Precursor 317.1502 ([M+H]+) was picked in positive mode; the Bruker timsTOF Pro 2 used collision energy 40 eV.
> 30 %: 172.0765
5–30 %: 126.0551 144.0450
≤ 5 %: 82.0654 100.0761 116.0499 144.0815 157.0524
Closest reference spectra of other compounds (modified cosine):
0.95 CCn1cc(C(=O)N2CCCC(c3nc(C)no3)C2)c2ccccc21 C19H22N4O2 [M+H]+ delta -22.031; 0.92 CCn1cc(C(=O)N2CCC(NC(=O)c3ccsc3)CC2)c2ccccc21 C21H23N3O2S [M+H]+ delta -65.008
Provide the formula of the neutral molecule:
C17H20N2O4
Identify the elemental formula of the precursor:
C17H21N2O4+
Which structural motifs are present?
carboxylic acid, amide, alcohol, benzene ring, indole, piperidine
Write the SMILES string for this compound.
CCn1cc(C(=O)N2CCCC(O)(C(=O)O)C2)c2ccccc21
